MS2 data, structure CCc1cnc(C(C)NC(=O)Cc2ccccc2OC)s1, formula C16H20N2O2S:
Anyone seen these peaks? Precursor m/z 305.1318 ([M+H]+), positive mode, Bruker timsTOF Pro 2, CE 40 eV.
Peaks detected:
[140.0536,1.00] C7H10NS+, [121.0654,0.25] C8H9O+, [91.0544,0.24] C7H7+, [87.0264,0.08], [125.0298,0.08] C6H7NS+, [93.0701,0.04] C7H9+, [138.0376,0.03] C7H8NS+, [85.0108,0.02]
Ion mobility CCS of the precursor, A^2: 170.1
